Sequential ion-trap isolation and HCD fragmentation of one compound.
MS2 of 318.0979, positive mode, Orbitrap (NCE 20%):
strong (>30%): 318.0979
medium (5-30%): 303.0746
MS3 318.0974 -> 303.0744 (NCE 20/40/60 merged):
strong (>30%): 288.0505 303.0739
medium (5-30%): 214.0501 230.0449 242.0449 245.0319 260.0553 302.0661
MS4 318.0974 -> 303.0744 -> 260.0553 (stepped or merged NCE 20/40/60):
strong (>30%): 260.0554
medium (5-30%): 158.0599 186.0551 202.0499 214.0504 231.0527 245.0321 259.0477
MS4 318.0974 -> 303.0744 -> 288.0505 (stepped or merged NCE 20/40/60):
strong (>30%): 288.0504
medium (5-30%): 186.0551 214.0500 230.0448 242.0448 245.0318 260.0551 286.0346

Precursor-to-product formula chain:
C16H16NO6+ -(CH3)-> C15H13NO6+ -(C2H3O)-> C13H10NO5+
C16H16NO6+ -(CH3)-> C15H13NO6+ -(CH3)-> C14H10NO6+
adduct: [M+H]+
formula: C16H15NO6
class: Quinolines and derivatives / Benzoquinolines
np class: Alkaloids > Anthranilic acid alkaloids
smiles: c1(OC)c(O)ccc2c(=O)c3c(O)cc(O)c(OC)c3n(C)c12
name: buxifoliadine-H
